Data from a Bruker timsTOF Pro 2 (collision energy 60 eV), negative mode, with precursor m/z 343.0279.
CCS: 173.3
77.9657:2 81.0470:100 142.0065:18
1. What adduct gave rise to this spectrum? [M-H]-
2. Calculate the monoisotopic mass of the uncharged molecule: 344.0346
3. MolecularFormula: C12H13ClN4O4S
4. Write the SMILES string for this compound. Cn1cnc(S(=O)(=O)NCC(=O)Nc2ccc(Cl)cc2O)c1
5. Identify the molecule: N-(4-chloro-2-hydroxyphenyl)-2-(1-methyl-1H-imidazole-4-sulfonamido)acetamide
